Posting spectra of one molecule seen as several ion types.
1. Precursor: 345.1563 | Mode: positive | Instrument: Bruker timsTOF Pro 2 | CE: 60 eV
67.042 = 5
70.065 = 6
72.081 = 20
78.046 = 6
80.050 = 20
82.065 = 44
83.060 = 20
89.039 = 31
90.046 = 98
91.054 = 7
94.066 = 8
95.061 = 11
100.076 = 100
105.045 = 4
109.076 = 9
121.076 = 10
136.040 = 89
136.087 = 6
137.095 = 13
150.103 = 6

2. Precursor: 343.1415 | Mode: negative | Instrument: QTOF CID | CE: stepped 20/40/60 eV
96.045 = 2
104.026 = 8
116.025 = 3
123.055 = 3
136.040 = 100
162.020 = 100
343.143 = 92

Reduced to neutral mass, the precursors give 344.1490 from 345.1563 as [M+H]+; 344.1488 from 343.1415 as [M-H]-.
{"formula": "C17H20N4O4", "fragments": "from the [M-H]- precursor, 162.020 C8H4NO3-, 136.040 C7H6NO2-", "smiles": "Cn1cc(C2(C)CN(C(=O)Cc3cccc([N+](=O)[O-])c3)CCO2)cn1"}
